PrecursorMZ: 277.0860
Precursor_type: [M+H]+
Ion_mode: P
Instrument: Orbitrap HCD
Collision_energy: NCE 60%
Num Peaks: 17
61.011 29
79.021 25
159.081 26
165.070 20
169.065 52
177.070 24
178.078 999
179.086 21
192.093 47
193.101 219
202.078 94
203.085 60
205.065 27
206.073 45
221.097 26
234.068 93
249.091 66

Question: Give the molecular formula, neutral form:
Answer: C18H12O3
Question: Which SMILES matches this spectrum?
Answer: Cc1coc2c1C(=O)C(=O)c1c-2ccc2c(C)cccc12
Question: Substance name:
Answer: Tanshinone I
